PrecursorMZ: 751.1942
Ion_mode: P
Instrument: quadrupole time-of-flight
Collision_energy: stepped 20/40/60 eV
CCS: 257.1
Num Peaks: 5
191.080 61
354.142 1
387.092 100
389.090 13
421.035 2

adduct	[2M+Na]+
neutral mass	364.1028
formula	C16H20N4O2S2
fragments	387.092 C16H20N4NaO2S2+
rdbe	9
